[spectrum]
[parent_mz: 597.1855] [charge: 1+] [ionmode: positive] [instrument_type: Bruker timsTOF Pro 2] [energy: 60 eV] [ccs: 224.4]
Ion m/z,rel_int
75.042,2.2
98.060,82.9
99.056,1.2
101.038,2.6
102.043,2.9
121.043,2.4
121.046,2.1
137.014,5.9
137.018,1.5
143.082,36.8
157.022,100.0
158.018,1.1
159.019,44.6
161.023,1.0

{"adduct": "[2M+H]+", "formula": "C14H16ClFN2O2", "smiles": "CC(NC(=O)C1CCCC(=O)N1)c1ccc(F)cc1Cl", "name": "(2R)-N-[(1S)-1-(2-chloro-4-fluorophenyl)ethyl]-6-oxopiperidine-2-carboxamide"}
